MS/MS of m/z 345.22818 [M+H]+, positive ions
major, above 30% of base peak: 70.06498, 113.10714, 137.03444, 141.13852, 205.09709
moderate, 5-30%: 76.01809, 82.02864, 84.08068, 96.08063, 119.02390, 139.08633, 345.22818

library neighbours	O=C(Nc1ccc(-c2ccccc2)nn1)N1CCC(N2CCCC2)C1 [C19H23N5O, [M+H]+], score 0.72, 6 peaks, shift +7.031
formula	C19H28N4O2
fragments	205.09709 C11H13N2O2+; 141.13852 C8H17N2+; 137.03444 C6H5N2O2+; 113.10714 C6H13N2+; 70.06498 C4H8N+
diagnostic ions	70.06498 = pyrrolinium (proline/pyrrolidine immonium)
smiles	O=C(Nc1ccc(OC2CCCC2)nc1)N1CCC(N2CCCC2)C1
instrument	Orbitrap ID-X, MSn scans merged into one pseudo-MS2
collision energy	stepped or merged NCE 15/20/40/60
